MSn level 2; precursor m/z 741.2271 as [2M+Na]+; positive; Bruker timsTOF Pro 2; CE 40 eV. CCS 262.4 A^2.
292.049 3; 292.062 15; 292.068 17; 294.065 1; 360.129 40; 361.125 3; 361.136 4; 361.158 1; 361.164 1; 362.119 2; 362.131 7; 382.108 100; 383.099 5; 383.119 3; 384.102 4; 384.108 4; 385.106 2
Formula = C19H21NO4S
Precursor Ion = C38H42N2NaO8S2+
Rdbe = 10
Smiles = CS(=O)(=O)c1cccc(C(=O)Nc2cccc(OC3CCCC3)c2)c1
